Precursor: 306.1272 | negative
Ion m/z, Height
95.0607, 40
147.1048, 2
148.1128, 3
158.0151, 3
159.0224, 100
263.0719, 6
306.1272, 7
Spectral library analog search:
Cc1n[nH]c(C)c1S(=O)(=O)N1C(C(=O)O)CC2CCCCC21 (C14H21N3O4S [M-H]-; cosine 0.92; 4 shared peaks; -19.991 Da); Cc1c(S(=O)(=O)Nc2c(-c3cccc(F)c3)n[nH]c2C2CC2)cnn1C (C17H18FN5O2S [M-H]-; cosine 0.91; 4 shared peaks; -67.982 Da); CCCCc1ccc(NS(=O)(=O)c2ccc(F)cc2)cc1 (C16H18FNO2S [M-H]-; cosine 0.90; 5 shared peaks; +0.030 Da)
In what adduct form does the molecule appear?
[M-H]-
Q: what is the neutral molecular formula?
C15H21N3O2S
Any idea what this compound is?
N-(4-butylphenyl)-1,3-dimethyl-1H-pyrazole-4-sulfonamide
SMILES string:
CCCCc1ccc(NS(=O)(=O)c2cn(C)nc2C)cc1
Instrument:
Orbitrap ID-X
Which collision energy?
60% (normalized)
